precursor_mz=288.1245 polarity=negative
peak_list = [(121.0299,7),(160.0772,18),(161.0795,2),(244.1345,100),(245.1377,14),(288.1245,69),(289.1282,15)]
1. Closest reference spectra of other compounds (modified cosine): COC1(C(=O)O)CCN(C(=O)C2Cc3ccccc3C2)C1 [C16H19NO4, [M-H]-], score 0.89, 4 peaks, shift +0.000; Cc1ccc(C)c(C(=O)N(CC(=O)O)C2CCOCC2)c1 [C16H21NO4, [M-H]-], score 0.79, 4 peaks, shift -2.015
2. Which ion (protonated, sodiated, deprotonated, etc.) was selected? [M-H]-
3. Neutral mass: 289.1314
4. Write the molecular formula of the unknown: C16H19NO4
5. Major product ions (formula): 244.1345 C15H18NO2-; 160.0772 C10H10NO-; 121.0299 C7H5O2-
6. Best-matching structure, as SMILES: O=C(O)c1cccc(C(=O)N(CC2CCOC2)C2CC2)c1
7. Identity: 3-{cyclopropyl[(oxolan-3-yl)methyl]carbamoyl}benzoic acid
8. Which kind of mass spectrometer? Bruker timsTOF Pro 2
9. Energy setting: 20 eV
10. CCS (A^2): 176.3
